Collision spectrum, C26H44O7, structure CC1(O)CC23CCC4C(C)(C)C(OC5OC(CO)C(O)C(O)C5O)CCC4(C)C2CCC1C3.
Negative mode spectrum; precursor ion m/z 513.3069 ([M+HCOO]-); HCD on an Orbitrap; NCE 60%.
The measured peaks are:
+++ above 30% of base peak: m/z 44.9978 [CHO2-]
++ 5-30%: m/z 71.0135 [C3H3O2-]
+ below 5%: m/z 59.0135 [C2H3O2-]; 85.0291 [C4H5O2-]; 101.0241 [C4H5O3-]; 113.0241 [C5H5O3-]
